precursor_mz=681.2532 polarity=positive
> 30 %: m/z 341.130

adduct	[2M+H]+
neutral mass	340.1223
formula	C19H17FN2O3
instrument	Bruker timsTOF Pro 2
collision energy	20 eV
ccs	234.2
